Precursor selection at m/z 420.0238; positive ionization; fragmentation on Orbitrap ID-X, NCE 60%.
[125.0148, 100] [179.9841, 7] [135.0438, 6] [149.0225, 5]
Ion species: [M+H]+. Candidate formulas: C18H14ClN3O3S2 (0.0 ppm), C15H10Cl2F3N5O2 (+0.4 ppm), C17H11F5NO2PS (-0.7 ppm), C14H13ClF2N5O2PS (-4.5 ppm); 136 CHNOPSFCl formulas within 5 ppm. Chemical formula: C18H14ClN3O3S2. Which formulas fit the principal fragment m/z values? 135.0438 C8H7O2+; 125.0148 C7H6Cl+. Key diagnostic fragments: 125.0148 = chlorobenzyl. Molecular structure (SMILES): O=C(Nc1nnc(SCc2ccccc2Cl)s1)C1COc2ccccc2O1.
